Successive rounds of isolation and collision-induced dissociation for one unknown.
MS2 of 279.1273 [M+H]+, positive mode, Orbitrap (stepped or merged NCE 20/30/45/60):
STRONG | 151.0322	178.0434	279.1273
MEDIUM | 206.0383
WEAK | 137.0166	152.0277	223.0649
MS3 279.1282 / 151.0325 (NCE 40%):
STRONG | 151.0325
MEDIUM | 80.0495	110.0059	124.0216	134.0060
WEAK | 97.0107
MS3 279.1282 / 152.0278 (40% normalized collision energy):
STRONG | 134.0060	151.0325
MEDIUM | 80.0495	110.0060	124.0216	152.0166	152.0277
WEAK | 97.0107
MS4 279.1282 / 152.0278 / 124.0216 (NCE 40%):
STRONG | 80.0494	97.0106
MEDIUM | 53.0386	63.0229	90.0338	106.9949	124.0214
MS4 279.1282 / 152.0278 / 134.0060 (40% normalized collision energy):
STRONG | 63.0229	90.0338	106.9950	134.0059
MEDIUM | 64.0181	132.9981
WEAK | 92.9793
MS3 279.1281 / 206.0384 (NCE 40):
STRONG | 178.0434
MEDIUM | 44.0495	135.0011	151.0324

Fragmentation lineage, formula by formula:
C13H19N4OS+, minus C7H13NO gives C6H6N3S+, minus N2 gives C6H6NS+
C13H19N4OS+, minus C4H11N gives C9H8N3OS+
Question: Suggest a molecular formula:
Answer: C13H18N4OS
Question: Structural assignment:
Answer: CC(Nc1ncnc2ccsc12)C(=O)NC(C)(C)C
